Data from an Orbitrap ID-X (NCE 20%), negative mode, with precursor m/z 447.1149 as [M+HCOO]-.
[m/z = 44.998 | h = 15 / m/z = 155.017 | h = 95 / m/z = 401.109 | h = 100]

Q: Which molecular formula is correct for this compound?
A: C19H19FN4O3S
Q: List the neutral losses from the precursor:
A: CH2O2 (formic acid from the adduct) to 401.109
Q: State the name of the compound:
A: N-{1-[(3-fluorophenyl)methyl]-1H-1,2,4-triazol-3-yl}-3-(4-methylbenzenesulfonyl)propanamide
Q: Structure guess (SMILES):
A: S(=O)(=O)(CCC(=O)Nc1ncn(Cc2cccc(F)c2)n1)c1ccc(C)cc1
